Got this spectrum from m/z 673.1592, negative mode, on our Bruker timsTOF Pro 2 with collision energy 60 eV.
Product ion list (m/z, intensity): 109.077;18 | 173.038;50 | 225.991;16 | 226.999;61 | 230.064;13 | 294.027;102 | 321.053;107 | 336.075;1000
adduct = [2M-H]-
formula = C11H14F3N5O2S
fragments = 336.075 C11H13F3N5O2S-
groups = sulfonamide, pyrazole, trifluoromethyl
smiles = CC(C)n1cc(S(=O)(=O)Nc2cn(C)nc2C(F)(F)F)cn1
